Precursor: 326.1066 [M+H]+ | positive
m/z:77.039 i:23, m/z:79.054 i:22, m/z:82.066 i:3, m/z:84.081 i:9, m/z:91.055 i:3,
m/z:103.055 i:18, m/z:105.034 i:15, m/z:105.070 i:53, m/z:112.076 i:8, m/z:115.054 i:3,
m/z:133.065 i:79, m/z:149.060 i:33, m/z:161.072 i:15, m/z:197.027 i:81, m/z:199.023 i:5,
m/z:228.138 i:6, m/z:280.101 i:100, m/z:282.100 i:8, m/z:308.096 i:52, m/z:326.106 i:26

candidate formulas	C15H19NO5S (+2.9 ppm), C13H21F2NO2S2 (+3.5 ppm), C13H13F6N3 (-6.3 ppm), C14H20N3O2PS (-6.3 ppm), C8H19F4N5S2 (-7.6 ppm); 55 CHNOPSFCl formulas within 10 ppm
formula	C15H19NO5S
neutral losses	H2O (water) to 308.096, CH2O2 (formic acid (or H2O + CO)) to 280.101
name	(3R)-1-(3,4-dihydro-2H-1-benzopyran-6-sulfonyl)piperidine-3-carboxylic acid
smiles	O=C(O)C1CCCN(S(=O)(=O)c2ccc3c(c2)CCCO3)C1
instrument	Bruker timsTOF Pro 2
collision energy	20/40/60 eV combined
ccs	169.9
